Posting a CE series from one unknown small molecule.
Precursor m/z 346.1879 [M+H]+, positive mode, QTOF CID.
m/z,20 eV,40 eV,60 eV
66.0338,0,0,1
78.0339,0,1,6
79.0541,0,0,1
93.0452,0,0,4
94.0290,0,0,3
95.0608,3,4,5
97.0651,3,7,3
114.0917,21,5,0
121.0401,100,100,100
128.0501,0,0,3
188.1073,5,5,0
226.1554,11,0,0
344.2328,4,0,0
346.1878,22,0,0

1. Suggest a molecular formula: C17H23N5O3
2. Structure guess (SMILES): CC(C)c1noc(C(NC(=O)Nc2cccnc2)C2CCOCC2)n1
